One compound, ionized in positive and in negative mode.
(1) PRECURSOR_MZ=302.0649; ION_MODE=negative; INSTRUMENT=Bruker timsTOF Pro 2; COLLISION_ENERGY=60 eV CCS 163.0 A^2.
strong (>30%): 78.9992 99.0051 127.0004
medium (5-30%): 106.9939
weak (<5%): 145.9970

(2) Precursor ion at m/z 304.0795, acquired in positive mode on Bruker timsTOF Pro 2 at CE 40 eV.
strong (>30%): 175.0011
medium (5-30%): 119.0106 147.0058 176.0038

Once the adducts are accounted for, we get 303.0722 from 302.0649 as [M-H]-; 303.0722 from 304.0795 as [M+H]+.
FORMULA: C13H12F3NO4
FRAGMENTS: from the [M-H]- precursor, 127.0004 C6HF2O-, 99.0051 C5HF2-
SMILES: CC1CN(C(=O)c2cc(F)c(F)c(O)c2F)CC1C(=O)O
